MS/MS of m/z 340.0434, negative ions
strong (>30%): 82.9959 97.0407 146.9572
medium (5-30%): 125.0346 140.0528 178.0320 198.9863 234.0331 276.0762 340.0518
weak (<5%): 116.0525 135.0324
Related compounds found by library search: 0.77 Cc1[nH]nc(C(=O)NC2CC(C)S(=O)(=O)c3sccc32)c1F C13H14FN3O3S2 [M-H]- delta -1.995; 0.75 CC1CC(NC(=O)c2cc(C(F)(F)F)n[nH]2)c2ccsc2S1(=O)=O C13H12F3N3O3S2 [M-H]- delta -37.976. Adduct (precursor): [M-H]-. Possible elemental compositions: C13H15N3O4S2 (+0.8 ppm), C18H13Cl2N3 (+5.9 ppm), C13H18ClF2NOS2 (+6.0 ppm); 103 CHNOPSFCl formulas within 10 ppm. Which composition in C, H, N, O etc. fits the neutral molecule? C13H15N3O4S2. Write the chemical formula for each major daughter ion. 234.0331 C10H8N3O2S-, 178.0320 C9H8NOS-, 146.9572 C4H3O2S2-, 125.0346 C5H5N2O2-, 97.0407 C4H5N2O-, 82.9959 C4H3S-. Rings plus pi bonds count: 8. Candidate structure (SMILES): CC1CC(NC(=O)c2cc(O)n(C)n2)c2ccsc2S1(=O)=O. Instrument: Bruker timsTOF Pro 2. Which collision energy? 40 eV. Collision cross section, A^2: 183.5.
